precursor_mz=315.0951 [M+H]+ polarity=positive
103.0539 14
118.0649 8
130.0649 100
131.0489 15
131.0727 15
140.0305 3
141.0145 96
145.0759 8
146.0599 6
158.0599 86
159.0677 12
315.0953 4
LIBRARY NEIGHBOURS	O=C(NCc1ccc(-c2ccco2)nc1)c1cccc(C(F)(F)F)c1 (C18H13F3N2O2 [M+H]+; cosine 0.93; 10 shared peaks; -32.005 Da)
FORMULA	C17H12F2N2O2
FRAGMENTS	159.0677 C10H9NO+; 158.0599 C10H8NO+
SMILES	O=C(NCc1ccc(-c2ccoc2)nc1)c1c(F)cccc1F
INSTRUMENT	Orbitrap ID-X
COLLISION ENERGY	NCE 60%
